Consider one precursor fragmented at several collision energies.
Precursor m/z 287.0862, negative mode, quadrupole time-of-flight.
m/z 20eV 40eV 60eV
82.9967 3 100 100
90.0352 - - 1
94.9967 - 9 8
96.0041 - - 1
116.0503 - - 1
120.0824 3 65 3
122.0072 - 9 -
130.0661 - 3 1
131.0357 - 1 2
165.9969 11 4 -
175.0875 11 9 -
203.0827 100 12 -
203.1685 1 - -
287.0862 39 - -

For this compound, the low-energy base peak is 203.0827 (C11H11N2O2-) and the high-energy base peak is 82.9967 (C4H3S-).
Q: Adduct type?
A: [M-H]-
Q: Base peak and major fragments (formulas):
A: 203.0827 C11H11N2O2-, 175.0875 C10H11N2O-, 165.9969 C7H4NO2S-, 120.0824 C8H10N-, 82.9967 C4H3S-
Q: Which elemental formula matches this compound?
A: C15H16N2O2S
Q: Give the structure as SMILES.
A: CCc1ccccc1NC(=O)CNC(=O)c1cccs1
